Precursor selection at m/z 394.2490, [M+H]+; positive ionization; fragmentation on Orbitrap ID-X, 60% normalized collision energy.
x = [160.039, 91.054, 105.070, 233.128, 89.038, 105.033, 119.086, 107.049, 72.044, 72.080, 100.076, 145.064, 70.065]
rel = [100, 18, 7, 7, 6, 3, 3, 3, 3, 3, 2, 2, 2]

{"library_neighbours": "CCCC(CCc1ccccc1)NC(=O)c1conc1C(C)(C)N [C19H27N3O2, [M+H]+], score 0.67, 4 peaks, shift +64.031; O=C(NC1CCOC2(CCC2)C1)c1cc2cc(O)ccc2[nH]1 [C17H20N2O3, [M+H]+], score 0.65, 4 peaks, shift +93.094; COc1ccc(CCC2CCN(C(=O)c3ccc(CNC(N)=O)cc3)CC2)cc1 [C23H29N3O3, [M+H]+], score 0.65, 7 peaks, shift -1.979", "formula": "C24H31N3O2", "precursor_ion": "C24H32N3O2+", "smiles": "CCN(CC)C(=O)c1ccc(CNC(=O)N2CC(C)(C)C2c2ccccc2)cc1"}
